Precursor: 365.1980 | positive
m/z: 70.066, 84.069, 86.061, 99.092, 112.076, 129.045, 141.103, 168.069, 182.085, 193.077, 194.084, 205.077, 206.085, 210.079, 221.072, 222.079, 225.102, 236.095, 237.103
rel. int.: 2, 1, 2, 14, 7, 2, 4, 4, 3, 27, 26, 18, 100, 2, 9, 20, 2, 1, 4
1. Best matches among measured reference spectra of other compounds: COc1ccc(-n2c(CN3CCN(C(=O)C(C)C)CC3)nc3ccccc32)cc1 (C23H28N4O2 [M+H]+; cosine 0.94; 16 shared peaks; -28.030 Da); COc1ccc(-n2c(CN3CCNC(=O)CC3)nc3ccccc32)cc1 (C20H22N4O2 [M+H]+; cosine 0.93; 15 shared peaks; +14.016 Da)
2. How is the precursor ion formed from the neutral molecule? [M+H]+
3. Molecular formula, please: C21H24N4O2
4. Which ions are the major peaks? 206.085 C14H10N2+; 194.084 C13H10N2+; 193.077 C13H9N2+
5. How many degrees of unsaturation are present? 12
6. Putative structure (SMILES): C1CN(C(C)=O)CCN1Cc1nc2ccccc2n1-c1ccc(OC)cc1
7. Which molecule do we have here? 1-(4-{[1-(4-methoxyphenyl)-1H-1,3-benzodiazol-2-yl]methyl}piperazin-1-yl)ethan-1-one
8. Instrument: Bruker timsTOF Pro 2
9. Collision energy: 60 eV
10. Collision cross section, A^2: 188.2
